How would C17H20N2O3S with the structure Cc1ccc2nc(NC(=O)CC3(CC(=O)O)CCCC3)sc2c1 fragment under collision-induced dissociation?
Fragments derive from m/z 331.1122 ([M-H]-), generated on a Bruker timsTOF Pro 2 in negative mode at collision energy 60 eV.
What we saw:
(107.052, 3); (123.081, 29) [C8H11O-]; (130.054, 6); (131.062, 2); (136.023, 64) [C7H6NS-]; (148.010, 4) [C7H4N2S-]; (163.034, 100) [C8H7N2S-]
Ion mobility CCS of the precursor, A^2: 181.8
